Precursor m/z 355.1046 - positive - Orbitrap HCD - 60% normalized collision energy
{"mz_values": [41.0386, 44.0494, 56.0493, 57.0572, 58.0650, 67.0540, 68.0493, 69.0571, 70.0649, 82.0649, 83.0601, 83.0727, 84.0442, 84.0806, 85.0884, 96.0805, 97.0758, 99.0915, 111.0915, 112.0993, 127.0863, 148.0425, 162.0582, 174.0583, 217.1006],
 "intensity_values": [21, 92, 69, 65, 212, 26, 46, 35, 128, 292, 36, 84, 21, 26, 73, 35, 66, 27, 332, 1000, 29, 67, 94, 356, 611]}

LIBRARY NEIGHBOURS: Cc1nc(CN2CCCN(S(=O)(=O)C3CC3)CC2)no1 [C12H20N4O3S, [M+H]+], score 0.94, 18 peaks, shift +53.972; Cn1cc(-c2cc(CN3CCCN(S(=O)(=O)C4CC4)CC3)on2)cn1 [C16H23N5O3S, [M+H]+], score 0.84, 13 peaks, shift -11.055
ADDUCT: [M+H]+
NEUTRAL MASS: 354.0973
FORMULA: C12H17F3N4O3S
SMILES: O=S(=O)(C1CC1)N1CCCN(Cc2nnc(C(F)(F)F)o2)CC1
